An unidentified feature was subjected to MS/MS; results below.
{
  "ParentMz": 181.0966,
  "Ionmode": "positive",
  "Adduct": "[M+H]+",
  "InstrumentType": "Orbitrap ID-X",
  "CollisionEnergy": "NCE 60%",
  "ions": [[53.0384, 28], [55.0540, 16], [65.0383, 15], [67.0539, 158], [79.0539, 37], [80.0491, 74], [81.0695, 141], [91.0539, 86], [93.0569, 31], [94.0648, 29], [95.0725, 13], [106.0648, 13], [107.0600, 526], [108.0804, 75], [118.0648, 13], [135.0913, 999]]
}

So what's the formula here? C9H12N2O2. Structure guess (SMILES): O=C(O)Cc1n[nH]c2c1CCCC2.
